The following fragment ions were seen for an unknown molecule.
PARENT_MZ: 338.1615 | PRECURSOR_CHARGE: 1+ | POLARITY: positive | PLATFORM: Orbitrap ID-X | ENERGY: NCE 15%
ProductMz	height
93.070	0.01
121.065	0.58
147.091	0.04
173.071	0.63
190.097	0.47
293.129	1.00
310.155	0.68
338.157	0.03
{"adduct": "[M+H]+", "neutral_mass": "337.1539", "precursor_ion": "C18H20N5O2+", "fragments": "121.065 C8H9O+", "formula": "C18H19N5O2", "rdbe": "12", "groups": "amide, phenol, benzene ring", "smiles": "Cc1ccc(C(=O)NCCc2ccc(O)cc2)c(-n2cnnn2)c1C", "name": "EiM08-39695"}
